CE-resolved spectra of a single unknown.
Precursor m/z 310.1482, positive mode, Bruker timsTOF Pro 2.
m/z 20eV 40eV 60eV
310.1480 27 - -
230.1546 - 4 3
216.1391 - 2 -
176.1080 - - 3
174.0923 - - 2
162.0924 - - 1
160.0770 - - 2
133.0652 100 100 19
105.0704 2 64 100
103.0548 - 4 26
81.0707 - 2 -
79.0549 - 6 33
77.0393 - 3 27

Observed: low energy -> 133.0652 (C9H9O+) base peak; high energy -> 105.0704 (C8H9+) base peak.
- Precursor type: [M+H]+
- Fragment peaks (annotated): 133.0652 C9H9O+; 105.0704 C8H9+; 103.0548 C8H7+; 79.0549 C6H7+; 77.0393 C6H5+
- Chemical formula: C16H23NO3S
- Candidate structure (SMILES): Cc1cccc(C(=O)N2CCCC(CS(C)(=O)=O)C2)c1C
